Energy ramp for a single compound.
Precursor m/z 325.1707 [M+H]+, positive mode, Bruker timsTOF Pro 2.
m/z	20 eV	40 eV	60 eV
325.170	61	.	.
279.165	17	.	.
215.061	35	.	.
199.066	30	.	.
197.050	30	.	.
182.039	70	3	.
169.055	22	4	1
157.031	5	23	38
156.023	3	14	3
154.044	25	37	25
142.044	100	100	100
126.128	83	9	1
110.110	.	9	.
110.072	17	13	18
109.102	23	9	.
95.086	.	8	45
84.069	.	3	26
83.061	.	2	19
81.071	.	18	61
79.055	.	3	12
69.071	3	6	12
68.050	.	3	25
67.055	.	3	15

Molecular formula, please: C15H24N4O2S. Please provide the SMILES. CC1CCCC(NC(=O)C[S+]([O-])c2n[nH]c(C3CC3)n2)C1C.
